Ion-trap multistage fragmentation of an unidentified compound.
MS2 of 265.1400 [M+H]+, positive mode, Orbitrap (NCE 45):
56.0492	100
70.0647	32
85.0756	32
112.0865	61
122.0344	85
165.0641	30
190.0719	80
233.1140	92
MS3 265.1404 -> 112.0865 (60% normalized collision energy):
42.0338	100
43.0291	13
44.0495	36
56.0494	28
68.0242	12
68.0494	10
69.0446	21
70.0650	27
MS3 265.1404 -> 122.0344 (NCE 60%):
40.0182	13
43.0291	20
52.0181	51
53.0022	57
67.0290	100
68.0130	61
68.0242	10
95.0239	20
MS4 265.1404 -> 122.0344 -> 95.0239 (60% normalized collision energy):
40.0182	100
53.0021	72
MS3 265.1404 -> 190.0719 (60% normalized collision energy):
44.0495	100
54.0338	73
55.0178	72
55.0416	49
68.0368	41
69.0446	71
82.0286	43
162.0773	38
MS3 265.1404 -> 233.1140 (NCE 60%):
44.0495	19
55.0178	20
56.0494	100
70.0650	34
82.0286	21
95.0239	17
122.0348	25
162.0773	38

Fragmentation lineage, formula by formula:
C11H17N6O2+ -(C3H9NO)-> C8H8N5O+
C11H17N6O2+ -(CH4O)-> C10H13N6O+
Formula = C11H16N6O2
Smiles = n1c(COC)cc(=O)n2[nH]c(N3CCNCC3)nc12
